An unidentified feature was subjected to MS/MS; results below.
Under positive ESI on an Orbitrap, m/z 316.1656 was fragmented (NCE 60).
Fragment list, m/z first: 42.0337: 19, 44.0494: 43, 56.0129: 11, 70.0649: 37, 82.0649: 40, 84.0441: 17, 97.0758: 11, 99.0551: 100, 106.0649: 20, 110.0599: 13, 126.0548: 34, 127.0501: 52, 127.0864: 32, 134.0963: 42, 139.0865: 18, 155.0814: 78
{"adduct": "[M+H]+", "neutral_mass": "315.1583", "fragments": "155.0814 C7H11N2O2+, 127.0501 C5H7N2O2+, 99.0551 C4H7N2O+", "formula": "C17H21N3O3", "groups": "amide, imide, urea, benzene ring", "smiles": "O=C1CN(C)C(=O)N1CCCC(=O)N1c2ccccc2CC1C"}
